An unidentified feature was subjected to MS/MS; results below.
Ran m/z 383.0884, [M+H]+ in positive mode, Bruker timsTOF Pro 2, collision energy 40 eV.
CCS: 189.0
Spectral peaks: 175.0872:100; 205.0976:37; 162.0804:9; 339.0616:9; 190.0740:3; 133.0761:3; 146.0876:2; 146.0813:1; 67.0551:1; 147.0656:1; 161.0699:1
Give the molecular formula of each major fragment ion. 339.0616 C15H13F2N2O3S+; 205.0976 C11H13N2O2+
Provide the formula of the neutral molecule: C17H16F2N2O4S
What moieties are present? lactam; methoxy; aniline nitrogen; sulfonamide; benzene ring; aryl fluoride
Molecular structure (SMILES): COCN1C(=O)CCc2cc(NS(=O)(=O)c3ccc(F)cc3F)ccc21
